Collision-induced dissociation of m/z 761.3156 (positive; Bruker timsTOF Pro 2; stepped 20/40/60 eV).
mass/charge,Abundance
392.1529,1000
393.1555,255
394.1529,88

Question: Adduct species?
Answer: [2M+Na]+
Question: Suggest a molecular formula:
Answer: C19H23N5OS
Question: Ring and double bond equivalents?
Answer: 11
